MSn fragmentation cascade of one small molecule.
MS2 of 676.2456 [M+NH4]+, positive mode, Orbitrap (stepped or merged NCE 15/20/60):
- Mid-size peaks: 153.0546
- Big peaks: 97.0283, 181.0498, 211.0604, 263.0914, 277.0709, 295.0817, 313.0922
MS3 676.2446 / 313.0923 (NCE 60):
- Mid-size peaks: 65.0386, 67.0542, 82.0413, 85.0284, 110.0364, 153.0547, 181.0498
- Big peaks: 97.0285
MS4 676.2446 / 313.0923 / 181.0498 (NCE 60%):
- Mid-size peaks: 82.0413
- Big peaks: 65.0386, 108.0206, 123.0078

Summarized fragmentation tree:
C29H42NO17+, minus C15H25NO9 gives C14H17O8+, minus C5H8O4 gives C9H9O4+
{"formula": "C29H38O17", "smiles": "O(C)c1cc(C(=O)OCC2(O)COC(OCC3OC(Oc4c(OC)cc(CO)cc4OC)C(O)C(O)C3O)C2O)cc(OC)c1O"}
